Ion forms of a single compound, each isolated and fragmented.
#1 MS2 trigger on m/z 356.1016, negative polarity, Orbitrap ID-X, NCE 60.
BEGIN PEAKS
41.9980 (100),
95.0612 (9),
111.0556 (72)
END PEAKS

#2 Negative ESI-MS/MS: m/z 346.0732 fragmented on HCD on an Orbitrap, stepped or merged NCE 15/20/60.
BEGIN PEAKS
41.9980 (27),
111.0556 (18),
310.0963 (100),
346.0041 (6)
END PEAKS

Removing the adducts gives 311.1034 from 356.1016 as [M+HCOO]-, 311.1038 from 346.0732 as [M+Cl]-.
Molecular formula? C14H18ClN3O3
Fragmentation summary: from the [M+HCOO]- precursor, 95.0612 C5H7N2-, 41.9980 CNO-
Structure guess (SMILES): CCOC(=O)N1CCN(C(=O)Nc2cccc(Cl)c2)CC1
